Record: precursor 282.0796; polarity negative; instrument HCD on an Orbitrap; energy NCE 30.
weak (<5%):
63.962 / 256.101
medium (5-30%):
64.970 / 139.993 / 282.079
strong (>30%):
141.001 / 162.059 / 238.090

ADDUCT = [M-H]-
FORMULA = C13H17NO4S
SMILES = CC1CCN(S(=O)(=O)c2ccc(C(=O)O)cc2)CC1
